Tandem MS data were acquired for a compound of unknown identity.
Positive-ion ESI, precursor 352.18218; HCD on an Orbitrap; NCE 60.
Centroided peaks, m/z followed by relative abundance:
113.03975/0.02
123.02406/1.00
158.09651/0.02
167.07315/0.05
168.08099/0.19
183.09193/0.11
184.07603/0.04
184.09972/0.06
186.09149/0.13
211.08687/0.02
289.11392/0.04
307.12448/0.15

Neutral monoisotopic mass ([M+H]+): 352.18218 - 1.0073 = 351.1749 Da
Mass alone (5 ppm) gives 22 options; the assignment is C21H22FN3O, error +0.6 ppm, RDBE 12.
Peak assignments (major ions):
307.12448 C19H16FN2O+, loss of dimethylamine or ethylamine (C2H7N)
184.09972 C12H12N2+, loss of C9H11FNO
183.09193 C12H11N2+, loss of C9H12FNO
168.08099 C12H10N+, loss of C9H13FN2O
123.02406 C7H4FO+, loss of C14H19N3
To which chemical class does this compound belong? Carbazoles
Conclusion: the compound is CN(C)C1CCc2[nH]c3ccc(NC(=O)c4ccc(F)cc4)cc3c2C1, formula C21H22FN3O.
